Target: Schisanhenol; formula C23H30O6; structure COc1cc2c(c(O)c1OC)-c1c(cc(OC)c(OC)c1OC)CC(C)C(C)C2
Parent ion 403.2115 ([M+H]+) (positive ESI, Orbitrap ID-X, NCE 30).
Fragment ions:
(179.0855 100.0%);
(301.1082 74.9%) C17H17O5+;
(302.1156 97.6%) C17H18O5+;
(340.1676 89.9%) C21H24O4+;
(388.1891 24.9%) C22H28O6+
